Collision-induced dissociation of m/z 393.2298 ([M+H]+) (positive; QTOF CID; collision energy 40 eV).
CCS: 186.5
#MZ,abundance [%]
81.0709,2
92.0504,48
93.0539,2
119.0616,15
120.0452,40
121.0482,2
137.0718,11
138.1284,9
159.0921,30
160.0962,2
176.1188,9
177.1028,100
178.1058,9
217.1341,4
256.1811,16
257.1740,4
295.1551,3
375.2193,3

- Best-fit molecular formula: C23H28N4O2
- Predicted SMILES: Cc1cccc(C(=O)N2CC3(CCCC3)N(C(=O)c3cccc(C)n3)CC2C)n1
